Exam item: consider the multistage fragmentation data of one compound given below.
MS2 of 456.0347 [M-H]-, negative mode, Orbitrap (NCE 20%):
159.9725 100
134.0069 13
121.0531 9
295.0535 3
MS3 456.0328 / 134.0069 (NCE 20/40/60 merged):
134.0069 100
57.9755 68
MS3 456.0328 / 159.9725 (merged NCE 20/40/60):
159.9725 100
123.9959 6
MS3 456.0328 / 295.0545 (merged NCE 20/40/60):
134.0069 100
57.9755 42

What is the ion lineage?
C22H16Cl2N3O2S-, minus C15H12Cl2N2O2 gives C7H4NS-
C22H16Cl2N3O2S-, minus C16H12N2O2S gives C6H4Cl2N-
C22H16Cl2N3O2S-, minus C6H5Cl2N gives C16H11N2O2S-
Formula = C22H17Cl2N3O2S
Smiles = c1(OCc2nc3ccccc3s2)ccc(NC(=O)Nc2ccc(Cl)c(Cl)c2)c(C)c1
Name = diflapolin
